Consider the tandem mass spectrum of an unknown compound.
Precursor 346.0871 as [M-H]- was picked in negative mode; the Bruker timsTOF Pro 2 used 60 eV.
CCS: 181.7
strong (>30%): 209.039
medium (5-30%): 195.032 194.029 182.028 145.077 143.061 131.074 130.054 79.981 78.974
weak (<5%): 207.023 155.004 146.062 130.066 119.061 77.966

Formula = C16H17N3O4S
Smiles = c1(S(N)(=O)=O)ccc2c(c1)N(Cc1ccccc1[N+](=O)[O-])CCC2
